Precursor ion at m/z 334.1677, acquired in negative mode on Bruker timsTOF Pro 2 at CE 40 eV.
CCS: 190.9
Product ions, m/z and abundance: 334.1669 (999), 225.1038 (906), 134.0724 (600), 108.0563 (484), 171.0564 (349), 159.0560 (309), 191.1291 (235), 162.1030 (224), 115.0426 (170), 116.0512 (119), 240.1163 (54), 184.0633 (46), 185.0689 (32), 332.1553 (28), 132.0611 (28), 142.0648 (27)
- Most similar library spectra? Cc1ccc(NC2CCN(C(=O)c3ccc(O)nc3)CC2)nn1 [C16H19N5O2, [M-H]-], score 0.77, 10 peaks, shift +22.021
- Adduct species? [M-H]-
- Enter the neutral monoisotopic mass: 335.1746
- what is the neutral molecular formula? C19H21N5O
- Tentative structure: Cc1ccc(NC2CCN(C(=O)c3ccc4cc[nH]c4c3)CC2)nn1
- Title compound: N-[1-(1H-indole-6-carbonyl)piperidin-4-yl]-6-methylpyridazin-3-amine
